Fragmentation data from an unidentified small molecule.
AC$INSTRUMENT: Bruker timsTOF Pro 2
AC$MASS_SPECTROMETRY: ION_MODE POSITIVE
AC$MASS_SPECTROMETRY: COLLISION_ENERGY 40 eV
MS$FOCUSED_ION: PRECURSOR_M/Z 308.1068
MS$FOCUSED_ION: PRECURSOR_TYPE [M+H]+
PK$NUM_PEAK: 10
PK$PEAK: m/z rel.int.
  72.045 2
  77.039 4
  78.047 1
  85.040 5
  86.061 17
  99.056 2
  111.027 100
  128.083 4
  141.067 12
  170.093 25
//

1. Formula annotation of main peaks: 170.093 C7H12N3O2+; 111.027 C6H7S+; 86.061 C4H8NO+
2. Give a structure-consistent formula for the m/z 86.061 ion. C4H8NO+
3. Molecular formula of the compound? C14H17N3O3S
4. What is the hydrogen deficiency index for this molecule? 8
5. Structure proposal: Cc1nnc(C2CN(C(=O)C(C)c3ccsc3)CCO2)o1
